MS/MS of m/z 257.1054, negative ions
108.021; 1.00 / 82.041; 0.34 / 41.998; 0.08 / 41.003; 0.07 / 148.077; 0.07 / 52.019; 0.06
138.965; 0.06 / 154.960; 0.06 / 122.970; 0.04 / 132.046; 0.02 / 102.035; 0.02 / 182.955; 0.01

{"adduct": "[M-H]-", "neutral_mass": "258.1117", "candidate_formulas": "C7H20Cl2N6 (+0.1 ppm), C8H17F3N4S (+0.3 ppm), C13H14N4O2 (+3.9 ppm), C9H19FO7 (+4.6 ppm), C7H16F2N4O4 (-5.0 ppm); 8 CHNOPSFCl formulas within 5 ppm", "formula": "C13H14N4O2", "precursor_ion": "C13H13N4O2-", "fragments": "148.077 C9H10NO-; 108.021 C4H2N3O-; 82.041 C3H4N3-; 41.998 CNO-; 41.003 C2HO-", "rdbe": "9", "smiles": "CC(=O)NC(C(=O)Nc1ccn[nH]1)c1ccccc1", "instrument": "Orbitrap ID-X", "collision_energy": "NCE 60%"}
